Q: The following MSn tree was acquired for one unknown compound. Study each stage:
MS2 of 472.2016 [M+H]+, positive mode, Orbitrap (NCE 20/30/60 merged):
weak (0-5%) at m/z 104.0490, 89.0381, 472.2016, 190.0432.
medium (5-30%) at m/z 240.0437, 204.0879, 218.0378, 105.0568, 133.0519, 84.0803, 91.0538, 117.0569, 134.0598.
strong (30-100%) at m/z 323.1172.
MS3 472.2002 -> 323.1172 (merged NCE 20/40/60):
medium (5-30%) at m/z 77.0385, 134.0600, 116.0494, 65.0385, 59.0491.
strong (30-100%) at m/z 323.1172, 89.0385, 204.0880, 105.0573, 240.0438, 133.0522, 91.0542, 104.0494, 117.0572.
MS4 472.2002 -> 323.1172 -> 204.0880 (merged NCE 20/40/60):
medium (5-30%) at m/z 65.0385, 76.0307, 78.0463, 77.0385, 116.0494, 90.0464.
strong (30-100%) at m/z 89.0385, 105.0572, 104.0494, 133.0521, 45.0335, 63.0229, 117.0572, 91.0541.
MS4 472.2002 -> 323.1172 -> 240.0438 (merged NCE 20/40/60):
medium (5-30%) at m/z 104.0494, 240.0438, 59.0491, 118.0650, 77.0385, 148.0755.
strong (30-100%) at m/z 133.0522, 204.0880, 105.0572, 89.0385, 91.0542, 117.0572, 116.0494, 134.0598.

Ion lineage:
C23H30N5O4S+ -(C9H11NO)-> C14H19N4O3S+ -(C5H9N)-> C9H10N3O3S+
Formula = C23H29N5O4S
Name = N-(2-ethylphenyl)-1-{[1-(2-methoxyethyl)-1H-1,2,3-benzotriazol-5-yl]sulfonyl}piperidine-2-carboxamide
Smiles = CCc1ccccc1NC(=O)C1CCCCN1S(=O)(=O)c1ccc2c(c1)nnn2CCOC
